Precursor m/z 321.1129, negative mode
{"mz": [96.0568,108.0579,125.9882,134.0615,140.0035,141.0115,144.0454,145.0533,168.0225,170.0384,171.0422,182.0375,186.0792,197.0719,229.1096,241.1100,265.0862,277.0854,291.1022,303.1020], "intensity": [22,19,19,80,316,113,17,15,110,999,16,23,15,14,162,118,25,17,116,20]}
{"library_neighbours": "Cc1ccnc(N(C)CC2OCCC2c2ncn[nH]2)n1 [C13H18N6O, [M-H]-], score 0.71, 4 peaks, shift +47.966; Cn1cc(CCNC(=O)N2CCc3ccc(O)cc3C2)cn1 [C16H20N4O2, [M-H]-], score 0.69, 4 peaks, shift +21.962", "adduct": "[M-H]-", "neutral_mass": "322.1197", "formula": "C15H19ClN4O2", "fragments": "291.1022 C14H16ClN4O-, 241.1100 C13H13N4O-, 229.1096 C12H13N4O-, 170.0384 C8H9ClNO-, 141.0115 C7H6ClO-", "rdbe": "8", "smiles": "CN(Cc1cc(O)ccc1Cl)Cc1nnc2n1CCOCC2", "instrument": "Bruker timsTOF Pro 2", "collision_energy": "40 eV", "ccs": "171.6"}
